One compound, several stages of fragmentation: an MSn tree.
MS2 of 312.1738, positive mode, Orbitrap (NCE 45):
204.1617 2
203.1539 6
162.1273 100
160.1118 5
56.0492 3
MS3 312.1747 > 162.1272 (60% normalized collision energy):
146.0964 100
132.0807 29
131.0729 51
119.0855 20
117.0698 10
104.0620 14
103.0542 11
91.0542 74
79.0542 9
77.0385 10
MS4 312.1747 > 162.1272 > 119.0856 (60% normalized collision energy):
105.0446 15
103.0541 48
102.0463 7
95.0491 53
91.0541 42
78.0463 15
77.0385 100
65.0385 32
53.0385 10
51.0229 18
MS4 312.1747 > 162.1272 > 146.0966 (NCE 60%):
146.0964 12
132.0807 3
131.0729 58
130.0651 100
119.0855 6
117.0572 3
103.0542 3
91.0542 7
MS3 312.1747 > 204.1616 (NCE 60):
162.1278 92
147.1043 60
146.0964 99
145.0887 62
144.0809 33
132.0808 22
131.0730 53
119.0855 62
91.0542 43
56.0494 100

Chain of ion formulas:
C15H26N3O2S+ -(C4H10N2O2S)-> C11H16N+ -(C2H5N)-> C9H11+
C15H26N3O2S+ -(C4H10N2O2S)-> C11H16N+ -(CH4)-> C10H12N+
C15H26N3O2S+ -(C2H6NO2S)-> C13H20N2+
- Precursor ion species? [M+H]+
- Assigned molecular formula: C15H25N3O2S
- Compound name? 4-mesityl-N,N-dimethyl-1-piperazinesulfonamide
- Report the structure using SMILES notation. Cc1cc(C)cc(C)c1N1CCN(S(=O)(=O)N(C)C)CC1
